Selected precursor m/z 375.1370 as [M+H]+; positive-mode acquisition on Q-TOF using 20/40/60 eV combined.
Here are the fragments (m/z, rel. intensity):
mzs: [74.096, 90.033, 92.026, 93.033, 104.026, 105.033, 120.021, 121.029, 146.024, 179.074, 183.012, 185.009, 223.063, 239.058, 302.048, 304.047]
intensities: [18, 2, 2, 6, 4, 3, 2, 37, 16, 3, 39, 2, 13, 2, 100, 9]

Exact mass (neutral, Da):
374.1300
Report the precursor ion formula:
C19H23N2O4S+
Major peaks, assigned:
302.048 C15H12NO4S+; 223.063 C14H9NO2+; 183.012 C8H7O3S+; 146.024 C8H4NO2+; 104.026 C7H4O+; 74.096 C4H12N+
m/z 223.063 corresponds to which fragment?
C14H9NO2+
Going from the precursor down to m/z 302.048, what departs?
C4H11N
Which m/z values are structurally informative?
105.033 = benzoyl
Elemental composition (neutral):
C19H22N2O4S
What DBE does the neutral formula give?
10
Substructures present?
amide, benzene ring
Identify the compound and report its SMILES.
CC(C)CNC(=O)c1ccccc1NC(=O)c1ccc(S(C)(=O)=O)cc1
Best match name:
2-(4-methanesulfonylbenzamido)-N-(2-methylpropyl)benzamide
